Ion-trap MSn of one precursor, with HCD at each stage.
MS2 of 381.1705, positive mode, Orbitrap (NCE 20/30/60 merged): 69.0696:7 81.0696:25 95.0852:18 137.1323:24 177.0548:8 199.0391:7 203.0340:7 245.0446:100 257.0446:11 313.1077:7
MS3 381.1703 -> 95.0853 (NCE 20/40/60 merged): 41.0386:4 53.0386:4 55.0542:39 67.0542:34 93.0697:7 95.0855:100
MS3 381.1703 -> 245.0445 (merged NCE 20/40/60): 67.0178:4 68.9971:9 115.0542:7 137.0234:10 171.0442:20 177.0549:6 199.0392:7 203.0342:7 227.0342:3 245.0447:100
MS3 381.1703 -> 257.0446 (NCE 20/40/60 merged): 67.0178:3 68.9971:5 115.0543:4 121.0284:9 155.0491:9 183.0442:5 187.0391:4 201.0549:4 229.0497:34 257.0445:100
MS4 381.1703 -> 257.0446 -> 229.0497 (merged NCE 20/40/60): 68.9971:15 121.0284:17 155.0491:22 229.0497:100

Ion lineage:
C23H25O5+ -(C10H16)-> C13H9O5+
C23H25O5+ -(C9H16)-> C14H9O5+ -(CO)-> C13H9O4+
Q: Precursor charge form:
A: [M+H]+
Q: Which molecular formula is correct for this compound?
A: C23H24O5
Q: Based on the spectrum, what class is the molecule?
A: 1-benzopyrans
Q: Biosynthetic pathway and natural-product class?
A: Shikimates and Phenylpropanoids / Xanthones
Q: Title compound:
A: 7-[(2E)-3,7-dimethylocta-2,6-dienoxy]-1,3-dihydroxyxanthen-9-one
Q: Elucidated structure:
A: CC(C)=CCCC(C)=CCOc1ccc2oc3cc(O)cc(O)c3c(=O)c2c1
Q: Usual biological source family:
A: Hypericaceae
